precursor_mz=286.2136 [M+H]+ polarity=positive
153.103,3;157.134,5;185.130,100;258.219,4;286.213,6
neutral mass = 285.2052
formula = C14H27N3O3
precursor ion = C14H28N3O3+
fragments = 258.219 C13H28N3O2+, 185.130 C9H17N2O2+, 157.134 C8H17N2O+
groups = amide; lactam; methoxy; tertiary amine; piperazine
name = 2-[4-(2-methoxyethyl)-3-oxopiperazin-1-yl]-N-methyl-N-(propan-2-yl)propanamide
smiles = COCCN1CCN(C(C)C(=O)N(C)C(C)C)CC1=O
instrument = Bruker timsTOF Pro 2
collision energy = 20 eV
ccs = 169.3
